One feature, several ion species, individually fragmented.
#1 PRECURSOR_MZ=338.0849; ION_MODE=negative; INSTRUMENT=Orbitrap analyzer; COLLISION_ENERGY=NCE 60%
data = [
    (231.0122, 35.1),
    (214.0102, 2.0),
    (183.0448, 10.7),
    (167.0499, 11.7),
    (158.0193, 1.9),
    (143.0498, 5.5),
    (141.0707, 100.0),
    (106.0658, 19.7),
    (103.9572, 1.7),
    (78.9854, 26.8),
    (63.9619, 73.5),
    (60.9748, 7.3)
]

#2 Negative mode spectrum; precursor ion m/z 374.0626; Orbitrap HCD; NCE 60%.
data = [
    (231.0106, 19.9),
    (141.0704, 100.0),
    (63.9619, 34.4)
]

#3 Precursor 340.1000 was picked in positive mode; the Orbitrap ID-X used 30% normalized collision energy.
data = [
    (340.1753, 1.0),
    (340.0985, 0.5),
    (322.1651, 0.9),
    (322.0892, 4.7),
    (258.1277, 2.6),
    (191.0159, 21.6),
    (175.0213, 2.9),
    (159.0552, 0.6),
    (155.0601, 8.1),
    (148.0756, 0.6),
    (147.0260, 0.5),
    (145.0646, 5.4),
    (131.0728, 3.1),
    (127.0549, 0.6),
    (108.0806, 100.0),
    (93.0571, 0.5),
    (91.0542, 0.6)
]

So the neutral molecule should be 339.0922 from 338.0849 as [M-H]-; 339.0932 from 374.0626 as [M+Cl]-; 339.0927 from 340.1000 as [M+H]+.
FORMULA	C19H17NO3S
FRAGMENTS	from the [M-H]- precursor, 231.0122 C12H7O3S-, 106.0658 C7H8N-, 78.9854 CH3O2S-, 63.9619 O2S-, 60.9748 CHOS-
SMILES	Cc1cccc(NC(=O)CS(=O)(=O)c2ccc3ccccc3c2)c1
